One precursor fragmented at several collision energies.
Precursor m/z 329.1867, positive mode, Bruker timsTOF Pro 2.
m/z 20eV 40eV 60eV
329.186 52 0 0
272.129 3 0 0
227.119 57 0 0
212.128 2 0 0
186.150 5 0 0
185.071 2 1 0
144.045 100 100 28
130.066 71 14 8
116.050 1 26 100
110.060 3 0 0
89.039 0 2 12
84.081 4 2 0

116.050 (C8H6N+) becomes the base peak at high energy, while 144.045 (C9H6NO+) holds that role at low energy.
{"adduct": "[M+H]+", "fragments": "227.119 C14H15N2O+; 144.045 C9H6NO+; 130.066 C9H8N+; 116.050 C8H6N+; 89.039 C7H5+", "formula": "C19H24N2O3", "smiles": "O=C(c1cccc2cc[nH]c12)N1CCC(OCC2CCCO2)CC1"}
